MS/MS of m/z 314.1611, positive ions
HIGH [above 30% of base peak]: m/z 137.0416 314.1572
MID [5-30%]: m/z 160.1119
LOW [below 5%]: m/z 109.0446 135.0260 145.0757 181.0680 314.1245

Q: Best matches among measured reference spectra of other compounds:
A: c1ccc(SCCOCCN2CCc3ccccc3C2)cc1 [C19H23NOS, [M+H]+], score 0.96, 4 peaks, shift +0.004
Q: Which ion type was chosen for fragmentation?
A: [M+H]+
Q: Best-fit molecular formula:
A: C16H19N5O2
Q: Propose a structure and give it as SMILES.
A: Cc1ccc(N2CC3CN(C(=O)c4cc(C)on4)CC3C2)nn1
Q: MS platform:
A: Orbitrap ID-X
Q: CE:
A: NCE 20
